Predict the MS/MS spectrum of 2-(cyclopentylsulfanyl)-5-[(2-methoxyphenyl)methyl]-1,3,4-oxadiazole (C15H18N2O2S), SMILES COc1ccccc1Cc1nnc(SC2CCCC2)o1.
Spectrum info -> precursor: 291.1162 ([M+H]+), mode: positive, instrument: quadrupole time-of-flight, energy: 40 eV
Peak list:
{91.055, 44}, {93.071, 10}, {109.065, 4}, {114.997, 4}, {121.066, 100}, {223.054, 8}
